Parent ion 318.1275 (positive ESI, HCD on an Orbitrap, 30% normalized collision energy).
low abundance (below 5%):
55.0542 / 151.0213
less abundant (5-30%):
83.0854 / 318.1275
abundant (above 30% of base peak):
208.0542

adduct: [M+H]+
formula: C16H19N3O2S
precursor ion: C16H20N3O2S+
fragments: 208.0542 C9H10N3OS+; 83.0854 C6H11+
smiles: CC(=O)Nc1ccc2nc(NC(=O)C3CCCCC3)sc2c1
